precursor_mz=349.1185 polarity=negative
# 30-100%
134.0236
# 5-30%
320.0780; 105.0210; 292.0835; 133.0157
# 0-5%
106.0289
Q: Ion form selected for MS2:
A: [M-H]-
Q: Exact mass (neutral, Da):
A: 350.1267
Q: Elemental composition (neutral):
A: C20H18N2O4
Q: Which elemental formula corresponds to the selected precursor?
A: C20H17N2O4-
Q: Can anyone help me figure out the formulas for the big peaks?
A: 320.0780 C18H12N2O4-, 292.0835 C17H12N2O3-
Q: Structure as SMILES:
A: CCOc1cccc(-c2nc3c(c(=O)[nH]2)Cc2cccc(C)c2O3)c1O
Q: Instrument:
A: Orbitrap ID-X
Q: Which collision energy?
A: 60% (normalized)
